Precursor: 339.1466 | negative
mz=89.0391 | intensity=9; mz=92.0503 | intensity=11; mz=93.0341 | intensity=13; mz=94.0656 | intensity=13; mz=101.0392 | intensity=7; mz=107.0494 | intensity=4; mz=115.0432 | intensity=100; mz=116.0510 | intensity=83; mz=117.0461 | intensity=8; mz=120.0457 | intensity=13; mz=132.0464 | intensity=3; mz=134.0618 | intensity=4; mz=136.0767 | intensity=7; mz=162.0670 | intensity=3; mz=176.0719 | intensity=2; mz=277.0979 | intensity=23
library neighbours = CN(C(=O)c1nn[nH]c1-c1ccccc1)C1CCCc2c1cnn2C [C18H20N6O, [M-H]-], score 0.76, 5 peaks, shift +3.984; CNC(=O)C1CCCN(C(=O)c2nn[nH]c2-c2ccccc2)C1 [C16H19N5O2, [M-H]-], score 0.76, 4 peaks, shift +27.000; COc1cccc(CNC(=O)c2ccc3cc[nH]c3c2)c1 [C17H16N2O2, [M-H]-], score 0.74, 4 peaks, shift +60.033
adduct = [M-H]-
candidate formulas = C17H28Cl2F2 (+0.8 ppm), C18H20N4O3 (+1.0 ppm), C14H24F3N2O2P (+3.3 ppm), C17H24O7 (+4.9 ppm), C13H26F2N4S2 (-8.3 ppm); 51 CHNOPSFCl formulas within 10 ppm
formula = C18H20N4O3
smiles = COC(=O)C1CC12CCN(C(=O)c1nn[nH]c1-c1ccccc1)CC2
name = methyl 6-(5-phenyl-1H-1,2,3-triazole-4-carbonyl)-6-azaspiro[2.5]octane-1-carboxylate
instrument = Bruker timsTOF Pro 2
collision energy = 60 eV
ccs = 187.9
